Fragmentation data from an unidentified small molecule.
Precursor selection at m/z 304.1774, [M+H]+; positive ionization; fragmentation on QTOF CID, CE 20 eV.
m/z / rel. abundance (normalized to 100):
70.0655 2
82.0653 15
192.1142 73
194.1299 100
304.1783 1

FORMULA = C15H21N5O2
SMILES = CC(C)c1nnc(CN2CCCC2c2noc(C3CC3)n2)o1
